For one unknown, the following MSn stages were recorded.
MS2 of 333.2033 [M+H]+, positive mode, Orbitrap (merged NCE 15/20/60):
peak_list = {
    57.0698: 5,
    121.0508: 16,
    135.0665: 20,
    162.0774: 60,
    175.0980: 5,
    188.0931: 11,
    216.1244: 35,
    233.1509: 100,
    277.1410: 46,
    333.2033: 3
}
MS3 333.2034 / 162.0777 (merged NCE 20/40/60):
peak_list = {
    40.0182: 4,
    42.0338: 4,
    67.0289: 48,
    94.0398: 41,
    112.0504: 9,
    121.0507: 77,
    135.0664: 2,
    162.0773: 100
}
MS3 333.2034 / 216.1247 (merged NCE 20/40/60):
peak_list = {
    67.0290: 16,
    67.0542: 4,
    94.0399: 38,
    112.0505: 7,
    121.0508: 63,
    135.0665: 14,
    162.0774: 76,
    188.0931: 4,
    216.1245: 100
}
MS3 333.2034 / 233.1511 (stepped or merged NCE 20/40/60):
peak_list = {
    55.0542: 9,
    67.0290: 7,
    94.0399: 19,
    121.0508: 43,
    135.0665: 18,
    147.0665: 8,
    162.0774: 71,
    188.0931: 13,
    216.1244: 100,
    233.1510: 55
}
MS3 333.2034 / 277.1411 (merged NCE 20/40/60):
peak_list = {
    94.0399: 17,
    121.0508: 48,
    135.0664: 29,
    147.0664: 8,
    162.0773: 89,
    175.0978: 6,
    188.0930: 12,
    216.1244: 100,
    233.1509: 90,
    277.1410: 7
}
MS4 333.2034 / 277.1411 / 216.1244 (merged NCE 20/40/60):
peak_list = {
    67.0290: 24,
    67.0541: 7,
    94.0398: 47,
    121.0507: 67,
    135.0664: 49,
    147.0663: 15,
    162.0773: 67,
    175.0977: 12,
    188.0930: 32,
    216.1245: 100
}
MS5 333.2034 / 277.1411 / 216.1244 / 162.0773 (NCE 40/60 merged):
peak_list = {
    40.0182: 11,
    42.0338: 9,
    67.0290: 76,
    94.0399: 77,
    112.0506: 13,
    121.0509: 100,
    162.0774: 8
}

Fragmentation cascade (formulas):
C16H25N6O2+, minus C9H17NO2 gives C7H8N5+
C16H25N6O2+, minus C5H11NO2 gives C11H14N5+
C16H25N6O2+, minus C5H8O2 gives C11H17N6+
C16H25N6O2+, minus C4H8 gives C12H17N6O2+, minus CH3NO2 gives C11H14N5+, minus C4H6 gives C7H8N5+
What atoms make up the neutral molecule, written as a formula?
C16H24N6O2
Q: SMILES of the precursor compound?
C(C)(C)(C)OC(=O)NC1CCN(c2nccn3c(C)nnc23)CC1
